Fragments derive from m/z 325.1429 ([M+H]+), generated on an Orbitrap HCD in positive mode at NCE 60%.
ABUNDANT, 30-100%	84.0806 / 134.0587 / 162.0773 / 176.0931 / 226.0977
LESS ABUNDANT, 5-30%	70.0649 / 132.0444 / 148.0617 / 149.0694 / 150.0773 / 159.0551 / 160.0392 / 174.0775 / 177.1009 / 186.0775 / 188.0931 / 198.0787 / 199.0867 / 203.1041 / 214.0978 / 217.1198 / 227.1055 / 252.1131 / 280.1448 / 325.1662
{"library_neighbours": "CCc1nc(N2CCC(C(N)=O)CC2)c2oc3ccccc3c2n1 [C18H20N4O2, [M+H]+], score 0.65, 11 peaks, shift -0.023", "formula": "C13H20N6O2S"}
